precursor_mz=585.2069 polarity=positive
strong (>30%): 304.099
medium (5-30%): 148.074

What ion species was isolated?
[2M+Na]+
Anyone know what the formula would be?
C14H19NO3S
Assign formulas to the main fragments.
304.099 C14H19NNaO3S+, 148.074 C7H11NNaO+
Tentative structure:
CCc1ccsc1C(=O)N(CC(C)C(=O)O)C1CC1
Title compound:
3-[N-cyclopropyl-1-(3-ethylthiophen-2-yl)formamido]-2-methylpropanoic acid
Instrument:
Bruker timsTOF Pro 2
CE:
stepped 20/40/60 eV
Collision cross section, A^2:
277.7
